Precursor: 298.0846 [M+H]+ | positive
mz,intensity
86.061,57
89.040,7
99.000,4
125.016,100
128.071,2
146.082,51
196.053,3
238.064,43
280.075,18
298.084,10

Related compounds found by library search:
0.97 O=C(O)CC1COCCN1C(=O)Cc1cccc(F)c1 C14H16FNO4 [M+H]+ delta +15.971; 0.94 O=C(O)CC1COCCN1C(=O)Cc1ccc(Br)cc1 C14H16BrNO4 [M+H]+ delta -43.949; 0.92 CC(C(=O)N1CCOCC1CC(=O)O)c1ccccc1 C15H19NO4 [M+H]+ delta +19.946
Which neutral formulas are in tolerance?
C14H16ClNO4 (+1.8 ppm), C15H12ClN5 (-2.7 ppm), C16H7N7 (+3.5 ppm), C12H13ClFN5O (-6.5 ppm), C7H12F5N3O4 (+8.5 ppm); 46 CHNOPSFCl formulas within 10 ppm
Assigned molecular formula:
C14H16ClNO4
Peak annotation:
280.075 C14H15ClNO3+; 238.064 C12H13ClNO2+; 196.053 C10H11ClNO+; 146.082 C6H12NO3+; 125.016 C7H6Cl+; 89.040 C7H5+; 86.061 C4H8NO+
Putative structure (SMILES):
O=C(O)CC1COCCN1C(=O)Cc1ccc(Cl)cc1
Instrument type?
Bruker timsTOF Pro 2
Which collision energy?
stepped 20/40/60 eV
CCS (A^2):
165.5
